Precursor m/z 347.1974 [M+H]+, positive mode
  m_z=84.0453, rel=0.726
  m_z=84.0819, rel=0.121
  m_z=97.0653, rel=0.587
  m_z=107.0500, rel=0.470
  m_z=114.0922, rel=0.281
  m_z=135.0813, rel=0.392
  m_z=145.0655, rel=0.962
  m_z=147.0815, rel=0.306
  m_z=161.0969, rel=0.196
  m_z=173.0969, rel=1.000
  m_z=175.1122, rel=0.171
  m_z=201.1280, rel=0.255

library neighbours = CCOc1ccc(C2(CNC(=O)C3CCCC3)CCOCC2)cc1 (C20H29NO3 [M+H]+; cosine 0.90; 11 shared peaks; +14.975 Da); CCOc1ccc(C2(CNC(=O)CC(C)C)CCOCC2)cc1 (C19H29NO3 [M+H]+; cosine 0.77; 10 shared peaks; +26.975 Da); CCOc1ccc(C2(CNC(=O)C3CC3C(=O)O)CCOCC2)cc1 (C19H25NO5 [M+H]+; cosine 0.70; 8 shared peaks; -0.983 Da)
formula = C19H26N2O4
precursor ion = C19H27N2O4+
fragments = 173.0969 C12H13O+, 147.0815 C10H11O+, 145.0655 C10H9O+, 135.0813 C9H11O+, 114.0922 C6H12NO+, 107.0500 C7H7O+, 97.0653 C6H9O+, 84.0453 C4H6NO+
rdbe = 8
smiles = CCOc1ccc(C2(CNC(=O)C3CCC(=O)N3)CCOCC2)cc1
instrument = Bruker timsTOF Pro 2
collision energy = 40 eV
